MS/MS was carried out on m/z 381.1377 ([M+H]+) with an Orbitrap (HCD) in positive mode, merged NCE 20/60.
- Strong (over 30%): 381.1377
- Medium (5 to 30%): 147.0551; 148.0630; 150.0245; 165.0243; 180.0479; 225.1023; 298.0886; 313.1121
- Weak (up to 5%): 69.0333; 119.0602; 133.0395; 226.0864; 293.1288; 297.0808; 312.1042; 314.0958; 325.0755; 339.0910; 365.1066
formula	C20H20N4O2S
smiles	c1(N(C)c2ccc(OC)cc2)nnc(-c2ccc(NC(=O)C3CC3)cc2)s1
